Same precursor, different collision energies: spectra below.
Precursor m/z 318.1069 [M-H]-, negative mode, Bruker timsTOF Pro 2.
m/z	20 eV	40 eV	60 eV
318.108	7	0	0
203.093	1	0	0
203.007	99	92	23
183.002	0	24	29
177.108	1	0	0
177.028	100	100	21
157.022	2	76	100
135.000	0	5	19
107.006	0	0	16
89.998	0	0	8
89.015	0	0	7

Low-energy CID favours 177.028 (C6H4F3N2O-), whereas high-energy CID favours 157.022 (C6H3F2N2O-).
Question: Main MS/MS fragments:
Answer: 203.007 C7H2F3N2O2-, 183.002 C7HF2N2O2-, 177.028 C6H4F3N2O-, 157.022 C6H3F2N2O-
Question: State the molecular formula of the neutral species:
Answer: C13H16F3N3O3
Question: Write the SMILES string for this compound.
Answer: O=C(NCC1CCCOC1)Nc1cc(C(F)(F)F)c[nH]c1=O
